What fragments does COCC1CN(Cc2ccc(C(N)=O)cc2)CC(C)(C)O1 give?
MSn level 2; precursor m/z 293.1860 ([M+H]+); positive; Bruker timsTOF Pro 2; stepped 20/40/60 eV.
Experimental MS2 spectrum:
84.081, 12% C5H10N+
106.065, 90% C7H8N+
113.108, 4%
134.062, 42% C8H8NO+
159.127, 13% C8H17NO2+
261.157, 6%
276.162, 6% C16H22NO3+
293.187, 100% C16H25N2O3+
CCS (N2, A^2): 192.2
